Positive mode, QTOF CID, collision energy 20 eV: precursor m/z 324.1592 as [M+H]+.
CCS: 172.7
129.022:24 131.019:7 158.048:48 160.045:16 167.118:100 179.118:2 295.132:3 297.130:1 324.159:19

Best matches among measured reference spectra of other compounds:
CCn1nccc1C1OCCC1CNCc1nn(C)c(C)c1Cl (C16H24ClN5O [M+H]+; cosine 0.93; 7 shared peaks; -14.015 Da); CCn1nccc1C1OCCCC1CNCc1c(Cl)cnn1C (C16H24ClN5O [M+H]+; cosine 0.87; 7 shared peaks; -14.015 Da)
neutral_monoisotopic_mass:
323.1513
Candidate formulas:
C15H22ClN5O (+2.0 ppm), C16H17N7O (+7.6 ppm), C11H26N5O2PS (-7.9 ppm), C12H22FN3O6 (+8.2 ppm), C18H18FN5 (-8.4 ppm); 33 CHNOPSFCl formulas within 10 ppm
From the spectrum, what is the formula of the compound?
C15H22ClN5O
Formula, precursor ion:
C15H23ClN5O+
Connectivity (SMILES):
Cn1cc(Cl)c(CNCC2CCCOC2c2ccnn2C)n1
